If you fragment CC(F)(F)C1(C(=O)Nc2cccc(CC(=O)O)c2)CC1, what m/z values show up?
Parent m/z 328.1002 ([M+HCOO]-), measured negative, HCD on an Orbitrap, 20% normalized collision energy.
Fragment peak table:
218.0979: 57 C13H13FNO-, 238.1041: 999 C13H14F2NO-, 270.0940: 453 C13H14F2NO3-, 282.0941: 549 C14H14F2NO3-
